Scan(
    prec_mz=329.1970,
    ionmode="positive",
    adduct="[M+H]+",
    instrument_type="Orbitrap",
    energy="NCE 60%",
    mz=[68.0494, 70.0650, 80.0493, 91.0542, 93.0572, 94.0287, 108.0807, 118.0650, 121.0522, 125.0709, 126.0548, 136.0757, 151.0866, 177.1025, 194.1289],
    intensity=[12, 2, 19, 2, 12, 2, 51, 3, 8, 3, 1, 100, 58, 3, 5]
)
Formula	C18H24N4O2
Smiles	COc1ccnc(N2CCN(C(=O)c3cc[nH]c3C(C)C)CC2)c1
